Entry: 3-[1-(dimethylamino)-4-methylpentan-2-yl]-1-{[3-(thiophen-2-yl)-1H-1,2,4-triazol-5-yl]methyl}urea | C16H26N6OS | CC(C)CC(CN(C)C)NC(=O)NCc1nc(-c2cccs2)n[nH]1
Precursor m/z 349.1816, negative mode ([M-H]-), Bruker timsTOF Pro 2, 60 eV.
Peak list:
strong (>30%): 163.021 179.040 [C7H7N4S-]
medium (5-30%): 135.014
weak (<5%): 94.995 150.012 [C6H4N3S-]
CCS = 188.4
